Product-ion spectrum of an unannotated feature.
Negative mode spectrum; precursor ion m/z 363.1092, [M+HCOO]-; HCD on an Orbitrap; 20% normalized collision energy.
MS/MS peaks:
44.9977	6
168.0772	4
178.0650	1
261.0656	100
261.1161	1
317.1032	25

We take [M+HCOO]-, so the intact neutral weighs 363.1092 - 44.9982 = 318.1110 Da.
Formula: C10H18N6O4S, -0.1 ppm, RDBE 5 (one of 29 candidates at 5 ppm).
Fragment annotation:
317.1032 C10H17N6O4S-, loss of formic acid from the adduct (CH2O2)
168.0772 C7H10N3O2-, loss of C4H9N3O4S
Conclusion: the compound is n1cn(C)c(=O)n1CC(=O)N1CCN(S(=O)(=O)NC)CC1, formula C10H18N6O4S.
